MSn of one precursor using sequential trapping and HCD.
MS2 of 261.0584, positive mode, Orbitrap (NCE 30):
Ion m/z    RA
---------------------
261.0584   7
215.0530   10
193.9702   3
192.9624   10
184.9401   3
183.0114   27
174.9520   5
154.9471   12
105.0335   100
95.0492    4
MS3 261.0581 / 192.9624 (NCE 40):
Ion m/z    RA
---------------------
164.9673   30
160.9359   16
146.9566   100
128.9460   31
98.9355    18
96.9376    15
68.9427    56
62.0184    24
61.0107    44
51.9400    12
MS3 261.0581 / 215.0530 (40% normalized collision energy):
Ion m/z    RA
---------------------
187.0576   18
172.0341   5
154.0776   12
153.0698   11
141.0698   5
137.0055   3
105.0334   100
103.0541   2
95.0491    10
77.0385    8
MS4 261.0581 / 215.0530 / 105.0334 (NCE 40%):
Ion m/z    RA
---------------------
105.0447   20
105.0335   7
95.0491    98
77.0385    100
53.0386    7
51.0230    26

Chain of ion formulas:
C14H13O3S+, minus CH2O2 gives C13H11OS+, minus C6H6S gives C7H5O+
1. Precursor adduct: [M+H]+
2. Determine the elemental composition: C14H12O3S
3. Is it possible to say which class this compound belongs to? Carbonyl compounds
4. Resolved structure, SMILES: CC(C(=O)O)c1ccc(C(=O)c2ccccc2)s1
5. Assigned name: tiaprofenic acid
